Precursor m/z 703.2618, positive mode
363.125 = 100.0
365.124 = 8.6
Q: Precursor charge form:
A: [2M+Na]+
Q: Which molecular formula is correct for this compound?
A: C18H20N4OS
Q: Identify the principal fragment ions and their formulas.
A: 363.125 C18H20N4NaOS+
Q: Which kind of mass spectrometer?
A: Bruker timsTOF Pro 2
Q: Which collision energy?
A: stepped 20/40/60 eV
Q: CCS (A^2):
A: 260.1
